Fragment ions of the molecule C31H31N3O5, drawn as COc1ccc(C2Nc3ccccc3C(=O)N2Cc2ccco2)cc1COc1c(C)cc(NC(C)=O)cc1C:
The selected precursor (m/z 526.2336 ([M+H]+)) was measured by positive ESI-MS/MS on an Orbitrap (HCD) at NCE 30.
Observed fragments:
abundant (> 30 %): m/z 81.0333 [C5H5O+]	250.0869 [C16H12NO2+]	251.0946 [C16H13NO2+]	348.1478
less abundant (5–30 %): m/z 120.0443 [C7H6NO+]	147.0553 [C8H7N2O+]	200.0709 [C12H10NO2+]	222.0919 [C15H12NO+]	266.1054 [C16H14N2O2+]	267.1136 [C16H15N2O2+]	268.1218 [C16H16N2O2+]	318.1137 [C20H16NO3+]	319.1451 [C20H19N2O2+]	329.1289 [C21H17N2O2+]	347.1401 [C21H19N2O3+]	429.1821 [C26H25N2O4+]
low abundance (≤ 5 %): m/z 215.0815 [C12H11N2O2+]	268.0962 [C16H14NO3+]	313.1108 [C21H15NO2+]	331.1217
